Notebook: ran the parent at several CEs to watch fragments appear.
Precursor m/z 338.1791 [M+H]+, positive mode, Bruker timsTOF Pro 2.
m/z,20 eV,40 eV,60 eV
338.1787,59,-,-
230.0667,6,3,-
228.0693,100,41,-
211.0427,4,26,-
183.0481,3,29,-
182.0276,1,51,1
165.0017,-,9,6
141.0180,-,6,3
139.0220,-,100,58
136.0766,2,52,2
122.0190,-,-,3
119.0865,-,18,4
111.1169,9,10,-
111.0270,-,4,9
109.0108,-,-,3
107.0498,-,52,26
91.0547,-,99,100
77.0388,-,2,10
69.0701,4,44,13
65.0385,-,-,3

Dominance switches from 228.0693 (C10H14NO3S+) to 91.0547 (C7H7+) across the collision energy range.
{"fragments": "228.0693 C10H14NO3S+; 211.0427 C10H11O3S+; 183.0481 C9H11O2S+; 182.0276 C8H8NO2S+; 139.0220 C7H7OS+; 136.0766 C8H10NO+; 111.1169 C8H15+; 107.0498 C7H7O+", "formula": "C18H27NO3S", "smiles": "CCS(=O)(=O)c1ccc(CC(=O)NC2C(C)CCCC2C)cc1", "name": "N-(2,6-dimethylcyclohexyl)-2-[4-(ethanesulfonyl)phenyl]acetamide"}
